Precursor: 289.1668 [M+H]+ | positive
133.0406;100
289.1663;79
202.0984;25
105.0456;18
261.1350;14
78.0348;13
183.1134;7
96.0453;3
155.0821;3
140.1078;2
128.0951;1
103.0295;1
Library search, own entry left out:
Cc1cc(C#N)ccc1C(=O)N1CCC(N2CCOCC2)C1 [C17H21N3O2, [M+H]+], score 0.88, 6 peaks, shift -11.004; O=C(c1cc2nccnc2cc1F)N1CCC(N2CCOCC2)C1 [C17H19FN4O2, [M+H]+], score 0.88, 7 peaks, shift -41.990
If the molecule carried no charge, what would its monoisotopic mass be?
288.1586
Formula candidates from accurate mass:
C10H23F3N4S (-0.1 ppm), C8H20N10S (+0.7 ppm), C15H20N4O2 (+3.1 ppm), C10H20F4N4O (+7.6 ppm); 16 CHNOPSFCl formulas within 10 ppm
Give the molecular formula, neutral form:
C15H20N4O2
What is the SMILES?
Cn1cc(C#N)cc1C(=O)N1CCC(N2CCOCC2)C1
Exam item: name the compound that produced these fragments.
1-methyl-5-[3-(morpholin-4-yl)pyrrolidine-1-carbonyl]-1H-pyrrole-3-carbonitrile
Instrument:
Bruker timsTOF Pro 2
CE:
stepped 20/40/60 eV
Collision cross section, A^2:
170.5
